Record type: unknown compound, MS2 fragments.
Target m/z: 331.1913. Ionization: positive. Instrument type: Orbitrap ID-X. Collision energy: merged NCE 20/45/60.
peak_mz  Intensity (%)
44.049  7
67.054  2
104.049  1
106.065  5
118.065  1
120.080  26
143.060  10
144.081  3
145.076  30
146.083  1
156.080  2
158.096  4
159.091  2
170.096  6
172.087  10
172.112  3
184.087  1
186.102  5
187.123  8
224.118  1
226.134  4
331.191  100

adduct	[M+H]+
formula	C21H22N4
groups	aniline nitrogen, benzene ring, pyrrolidine
smiles	Cc1nc2ccccc2nc1N1CC2CN(c3ccccc3)CC2C1
